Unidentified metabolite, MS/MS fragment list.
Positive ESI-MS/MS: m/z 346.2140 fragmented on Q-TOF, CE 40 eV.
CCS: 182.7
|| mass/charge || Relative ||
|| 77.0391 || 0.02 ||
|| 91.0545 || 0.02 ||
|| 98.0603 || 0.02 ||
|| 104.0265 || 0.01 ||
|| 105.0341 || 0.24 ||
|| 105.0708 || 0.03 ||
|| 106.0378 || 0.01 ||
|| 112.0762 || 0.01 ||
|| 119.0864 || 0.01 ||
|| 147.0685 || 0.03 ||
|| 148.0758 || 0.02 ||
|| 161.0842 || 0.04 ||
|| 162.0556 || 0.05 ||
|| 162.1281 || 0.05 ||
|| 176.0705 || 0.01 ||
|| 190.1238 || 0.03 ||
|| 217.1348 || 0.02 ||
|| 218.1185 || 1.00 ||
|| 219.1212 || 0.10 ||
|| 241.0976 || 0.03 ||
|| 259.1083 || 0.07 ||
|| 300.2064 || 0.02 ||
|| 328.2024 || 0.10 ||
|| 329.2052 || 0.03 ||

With [M+H]+ as the ion type, we get M = 346.2140 - 1.0073 = 345.2067.
Mass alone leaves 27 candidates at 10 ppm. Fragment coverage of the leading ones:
C12H27N9OS +2.3 ppm, 90%
C19H27N3O3 +4.3 ppm, 92%
C12H24FN9O2 +8.8 ppm, 89%
For C19H27N3O3, m/z 300.2064 corresponds to C18H26N3O+; C12H27N9OS offers no such fragment.
Selected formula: C19H27N3O3 (error +4.3 ppm, RDBE 8).
Identify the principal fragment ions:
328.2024 C19H26N3O2+, loss of water (H2O)
259.1083 C14H15N2O3+, loss of C5H13N
218.1185 C13H16NO2+, loss of C6H12N2O
190.1238 C12H16NO+, loss of C7H12N2O2
162.1281 C11H16N+, loss of C8H12N2O3
162.0556 C9H8NO2+, loss of C10H20N2O
161.0842 C10H11NO+, loss of C9H17N2O2
105.0341 C7H5O+, loss of C12H23N3O2; benzoyl
Annotation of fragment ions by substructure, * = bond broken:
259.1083 *C(=O)c1ccc(C(=O)NCC2CCCC(=O)N2)cc1
218.1185 *C(=O)c1ccc(C(=O)N(CC)CCC)cc1
190.1238 *c1ccc(C(=O)N(CC)CCC)cc1
162.0556 *CNC(=O)c1ccc(C(*)=O)cc1
Formula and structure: C19H27N3O3; c1cc(C(=O)N(CC)CCC)ccc1C(=O)NCC1CCCC(=O)N1
